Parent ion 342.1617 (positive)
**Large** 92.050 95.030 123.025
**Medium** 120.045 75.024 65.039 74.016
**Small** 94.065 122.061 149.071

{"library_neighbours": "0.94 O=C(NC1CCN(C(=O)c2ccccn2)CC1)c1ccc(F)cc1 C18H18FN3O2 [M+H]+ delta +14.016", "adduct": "[M+H]+", "formula": "C19H20FN3O2", "smiles": "Cc1cncc(C(=O)N2CCCN(C(=O)c3cccc(F)c3)CC2)c1", "instrument": "Bruker timsTOF Pro 2", "collision_energy": "60 eV", "ccs": "183.5"}
